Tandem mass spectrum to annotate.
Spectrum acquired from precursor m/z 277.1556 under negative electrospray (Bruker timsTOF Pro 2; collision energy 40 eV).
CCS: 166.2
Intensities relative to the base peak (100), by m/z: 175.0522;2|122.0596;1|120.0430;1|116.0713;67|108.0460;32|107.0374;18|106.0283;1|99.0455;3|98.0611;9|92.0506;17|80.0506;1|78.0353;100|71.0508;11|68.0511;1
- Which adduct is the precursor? [M-H]-
- What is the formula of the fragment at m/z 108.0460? C6H6NO-
- Neutral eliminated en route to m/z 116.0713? C10H11NO
- Molecular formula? C15H22N2O3
- Determine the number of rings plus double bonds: 6
- Enter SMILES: CC(C)C(O)C(=O)NC1CCCOC1c1ccncc1
